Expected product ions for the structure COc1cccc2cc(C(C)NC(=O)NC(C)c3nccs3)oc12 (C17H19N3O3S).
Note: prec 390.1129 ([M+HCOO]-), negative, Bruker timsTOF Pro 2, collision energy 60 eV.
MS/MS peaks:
83.990 2.8 C3H2NS- | 96.032 5.7 | 132.022 2.8 | 133.030 5.5 C8H5O2- | 133.039 2.5 | 149.025 2.1 | 158.039 3.7 C5H8N3OS- | 158.059 7.1 |
158.065 5.1 | 160.040 88.4 | 174.056 100.0 C10H8NO2- | 175.063 96.6
